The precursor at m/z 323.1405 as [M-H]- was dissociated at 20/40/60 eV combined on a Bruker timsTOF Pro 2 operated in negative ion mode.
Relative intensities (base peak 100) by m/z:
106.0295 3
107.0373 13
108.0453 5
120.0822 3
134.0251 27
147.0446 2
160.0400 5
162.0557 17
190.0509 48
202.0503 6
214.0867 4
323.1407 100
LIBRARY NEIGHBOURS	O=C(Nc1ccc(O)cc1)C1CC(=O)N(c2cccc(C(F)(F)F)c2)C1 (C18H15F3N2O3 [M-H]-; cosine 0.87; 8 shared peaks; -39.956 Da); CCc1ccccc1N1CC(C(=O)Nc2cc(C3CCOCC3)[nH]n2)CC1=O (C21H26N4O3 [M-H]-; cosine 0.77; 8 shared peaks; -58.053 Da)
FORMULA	C19H20N2O3
FRAGMENTS	202.0503 C11H8NO3-, 190.0509 C10H8NO3-, 162.0557 C9H8NO2-, 134.0251 C7H4NO2-, 107.0373 C6H5NO-
SMILES	C1C(=O)N(c2ccc(CC)cc2)CC1C(=O)Nc1ccc(O)cc1
